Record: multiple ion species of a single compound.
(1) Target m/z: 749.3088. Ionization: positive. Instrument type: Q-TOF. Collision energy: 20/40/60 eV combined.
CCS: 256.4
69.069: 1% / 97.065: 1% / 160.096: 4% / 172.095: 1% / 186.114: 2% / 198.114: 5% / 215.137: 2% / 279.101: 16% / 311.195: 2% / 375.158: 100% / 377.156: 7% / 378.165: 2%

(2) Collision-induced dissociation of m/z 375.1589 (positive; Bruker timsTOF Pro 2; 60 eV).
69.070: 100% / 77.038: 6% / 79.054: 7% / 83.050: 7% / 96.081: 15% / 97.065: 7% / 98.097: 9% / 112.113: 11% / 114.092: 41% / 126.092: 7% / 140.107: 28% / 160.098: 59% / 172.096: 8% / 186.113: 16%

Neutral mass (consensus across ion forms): 374.1508 from 749.3088 as [2M+H]+, 374.1516 from 375.1589 as [M+H]+
Question: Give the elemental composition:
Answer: C16H26N2O6S
Question: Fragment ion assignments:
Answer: from the [M+H]+ precursor, 160.098 C7H14NO3+; 140.107 C8H14NO+; 114.092 C6H12NO+; 96.081 C6H10N+; 69.070 C5H9+
Question: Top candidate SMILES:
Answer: O=C(O)C(O)C1CCCN(S(=O)(=O)C2CN(C(=O)C3CCCC3)C2)C1
